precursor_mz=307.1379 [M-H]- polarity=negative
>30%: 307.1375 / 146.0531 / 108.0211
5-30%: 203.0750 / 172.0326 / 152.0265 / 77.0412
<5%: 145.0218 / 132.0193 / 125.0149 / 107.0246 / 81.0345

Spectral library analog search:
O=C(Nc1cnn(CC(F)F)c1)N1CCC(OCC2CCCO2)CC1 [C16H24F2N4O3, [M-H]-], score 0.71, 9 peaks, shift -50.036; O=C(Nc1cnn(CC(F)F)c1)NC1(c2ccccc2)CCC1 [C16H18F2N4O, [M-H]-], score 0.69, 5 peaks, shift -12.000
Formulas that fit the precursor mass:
C10H24N6OS2 (-0.4 ppm), C15H18F2N4O (+1.0 ppm), C14H25FO4S (-1.9 ppm), C12H19F3N4O2 (-2.7 ppm), C17H21FO4 (+9.1 ppm); 29 CHNOPSFCl formulas within 10 ppm
Identify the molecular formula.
C15H18F2N4O
Composition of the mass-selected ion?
C15H17F2N4O-
Assigned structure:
CC(c1ccccc1)N(C)C(=O)Nc1cnn(CC(F)F)c1
Instrument:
Bruker timsTOF Pro 2
Energy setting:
20/40/60 eV combined
CCS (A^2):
177.3
